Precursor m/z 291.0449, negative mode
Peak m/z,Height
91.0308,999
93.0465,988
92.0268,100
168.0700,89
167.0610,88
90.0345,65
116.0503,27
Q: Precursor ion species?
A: [M-H]-
Q: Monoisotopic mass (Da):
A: 292.0518
Q: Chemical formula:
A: C13H12N2O4S
Q: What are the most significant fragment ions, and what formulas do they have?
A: 93.0465 C5H5N2-, 92.0268 C6H4O-, 91.0308 C5H3N2-
Q: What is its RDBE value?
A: 9
Q: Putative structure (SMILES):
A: COC(=O)c1cccc(S(=O)(=O)Nc2ccccn2)c1
Q: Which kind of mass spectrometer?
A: Bruker timsTOF Pro 2
Q: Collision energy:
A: 60 eV
Q: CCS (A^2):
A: 165.7
